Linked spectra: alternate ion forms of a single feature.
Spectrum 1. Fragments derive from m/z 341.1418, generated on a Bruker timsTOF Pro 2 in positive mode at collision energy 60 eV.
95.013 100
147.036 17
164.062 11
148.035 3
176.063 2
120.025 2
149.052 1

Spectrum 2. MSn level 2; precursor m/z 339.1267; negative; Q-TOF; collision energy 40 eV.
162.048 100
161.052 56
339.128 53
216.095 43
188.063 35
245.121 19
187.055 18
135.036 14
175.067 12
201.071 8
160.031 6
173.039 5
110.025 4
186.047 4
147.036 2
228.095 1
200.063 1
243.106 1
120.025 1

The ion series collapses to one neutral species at 340.1345 from 341.1418 as [M+H]+, 340.1340 from 339.1267 as [M-H]-.
{"formula": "C18H17FN4O2", "fragments": "from the [M+H]+ precursor, 164.062 C8H7FN3+; 147.036 C8H4FN2+; 95.013 C5H3O2+", "smiles": "O=C(c1ccco1)N1CCC(Nc2ncnc3ccc(F)cc23)CC1"}
